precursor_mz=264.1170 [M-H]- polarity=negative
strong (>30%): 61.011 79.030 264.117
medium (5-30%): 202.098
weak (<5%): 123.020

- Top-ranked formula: C13H19N3OS
- Structure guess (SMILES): c1ncncc1C(=O)NC1CCCC(SCC)C1
- MS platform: Orbitrap ID-X
- Energy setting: merged NCE 20/30/60
